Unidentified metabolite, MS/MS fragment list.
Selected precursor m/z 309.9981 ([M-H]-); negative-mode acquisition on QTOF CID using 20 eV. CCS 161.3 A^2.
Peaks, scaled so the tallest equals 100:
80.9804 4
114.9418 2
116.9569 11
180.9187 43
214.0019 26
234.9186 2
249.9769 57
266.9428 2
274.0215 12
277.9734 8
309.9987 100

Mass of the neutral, [M-H]- basis: 309.9981 + 1.0073 = 311.0054 Da
Candidates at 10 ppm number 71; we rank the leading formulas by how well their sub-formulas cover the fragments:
C10H14ClNO4S2 +0.3 ppm, 100%
C9H12ClFN3O2PS -2.1 ppm, 99%
C6H13ClF2N3O3PS -5.8 ppm, 99%
Taking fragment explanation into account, C10H14ClNO4S2 ranks highest (+0.3 ppm; RDBE 4).
Peak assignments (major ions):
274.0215 C10H12NO4S2-, loss of hydrogen chloride (ClH)
249.9769 C8H9ClNO2S2-, loss of C2H4O2
214.0019 C8H8NO2S2-, loss of C2H5ClO2
180.9187 C4H2ClO2S2-, loss of C6H11NO2
116.9569 C4H2ClS-, loss of C6H11NO4S
These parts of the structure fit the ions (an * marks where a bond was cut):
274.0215 *c1ccc(S(=O)(=O)NC(C(=O)OC)C(C)C)s1
249.9769 *C(NS(=O)(=O)c1ccc(Cl)s1)C(C)C
214.0019 *c1ccc(S(=O)(=O)NC(*)C(C)C)s1
180.9187 *S(=O)(=O)c1ccc(Cl)s1
Answer: methyl 2-(5-chlorothiophene-2-sulfonamido)-3-methylbutanoate; C10H14ClNO4S2; COC(=O)C(NS(=O)(=O)c1ccc(Cl)s1)C(C)C
Isomers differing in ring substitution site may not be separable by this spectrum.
